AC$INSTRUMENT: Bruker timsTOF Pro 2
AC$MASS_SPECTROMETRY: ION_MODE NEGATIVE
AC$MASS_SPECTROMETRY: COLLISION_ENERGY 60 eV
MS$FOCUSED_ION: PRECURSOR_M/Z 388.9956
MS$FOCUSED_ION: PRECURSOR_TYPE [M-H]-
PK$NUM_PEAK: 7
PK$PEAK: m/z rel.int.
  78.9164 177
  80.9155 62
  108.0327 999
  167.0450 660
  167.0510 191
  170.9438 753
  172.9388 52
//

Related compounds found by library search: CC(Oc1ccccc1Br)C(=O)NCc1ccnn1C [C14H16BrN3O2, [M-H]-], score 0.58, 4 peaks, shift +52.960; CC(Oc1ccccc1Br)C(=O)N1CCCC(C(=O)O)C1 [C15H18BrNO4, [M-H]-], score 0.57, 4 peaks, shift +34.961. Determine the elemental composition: C14H13BrF2N2O4. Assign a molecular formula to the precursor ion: C14H12BrF2N2O4-. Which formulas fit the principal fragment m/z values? 170.9438 C6H4BrO-; 167.0450 C7H7N2O3-; 108.0327 C5H4N2O-. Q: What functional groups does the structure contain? ester; methoxy; urea; benzene ring; aryl bromide. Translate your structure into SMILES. COC(=O)C1=C(C)NC(=O)NC1c1cc(Br)ccc1OC(F)F.
